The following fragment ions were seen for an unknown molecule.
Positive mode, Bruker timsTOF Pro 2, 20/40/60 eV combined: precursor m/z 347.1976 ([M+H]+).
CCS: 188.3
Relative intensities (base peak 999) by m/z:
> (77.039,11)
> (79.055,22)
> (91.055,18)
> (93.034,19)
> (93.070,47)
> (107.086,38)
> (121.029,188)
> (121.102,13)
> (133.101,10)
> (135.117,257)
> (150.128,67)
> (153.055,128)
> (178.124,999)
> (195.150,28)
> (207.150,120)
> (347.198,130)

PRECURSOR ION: C19H27N2O4+
FORMULA: C19H26N2O4
SMILES: COC(=O)c1cc(CNC(=O)N2CC3CC4CC(C3)CC2C4)oc1C
